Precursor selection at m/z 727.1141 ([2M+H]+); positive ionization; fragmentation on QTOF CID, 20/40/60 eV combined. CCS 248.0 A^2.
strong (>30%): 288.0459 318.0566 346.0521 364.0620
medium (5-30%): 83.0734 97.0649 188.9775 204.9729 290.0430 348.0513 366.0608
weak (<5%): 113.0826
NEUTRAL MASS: 363.0543
PRECURSOR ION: C28H37Cl2N2O12S2+
FRAGMENTS: 364.0620 C14H19ClNO6S+; 346.0521 C14H17ClNO5S+; 318.0566 C13H17ClNO4S+; 288.0459 C12H15ClNO3S+; 97.0649 C6H9O+
FORMULA: C14H18ClNO6S
RDBE: 6
GROUPS: carboxylic acid; methoxy; sulfonamide; benzene ring; aryl chloride
SMILES: COc1cc(Cl)ccc1S(=O)(=O)NCC1(C(=O)O)CCOCC1
